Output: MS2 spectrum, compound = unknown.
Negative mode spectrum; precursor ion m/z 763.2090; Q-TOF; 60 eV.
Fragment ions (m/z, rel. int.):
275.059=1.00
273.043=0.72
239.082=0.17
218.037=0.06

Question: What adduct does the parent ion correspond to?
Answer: [2M-H]-
Question: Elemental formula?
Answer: C21H19ClN2O3
Question: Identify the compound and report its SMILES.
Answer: c1(Cl)ccccc1Cn1cc(C(=O)N(C)Cc2ccc(O)cc2)ccc1=O
